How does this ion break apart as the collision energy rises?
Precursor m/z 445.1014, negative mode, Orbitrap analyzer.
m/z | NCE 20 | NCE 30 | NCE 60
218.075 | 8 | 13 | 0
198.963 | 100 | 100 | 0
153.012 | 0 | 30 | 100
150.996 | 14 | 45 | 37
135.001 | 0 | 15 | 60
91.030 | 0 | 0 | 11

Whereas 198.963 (C6H3N2O2S2-) is the most intense fragment under gentle conditions, 153.012 (C6H5N2OS-) prevails under harsh ones.
1. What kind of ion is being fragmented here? [M-H]-
2. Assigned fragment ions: 198.963 C6H3N2O2S2-; 153.012 C6H5N2OS-; 150.996 C6H3N2OS-; 135.001 C6H3N2S-
3. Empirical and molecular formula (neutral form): C20H22N4O4S2
4. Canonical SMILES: COc1cccc(CNC(=O)C2CCCN(S(=O)(=O)c3cccc4nsnc34)C2)c1
